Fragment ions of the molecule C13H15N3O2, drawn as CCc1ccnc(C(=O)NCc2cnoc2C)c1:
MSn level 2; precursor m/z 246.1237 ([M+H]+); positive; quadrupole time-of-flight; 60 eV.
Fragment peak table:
106.0660 100 C7H8N+
77.0398 98 C6H5+
79.0555 59
124.0768 5
78.0348 3 C5H4N+
CCS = 163.0
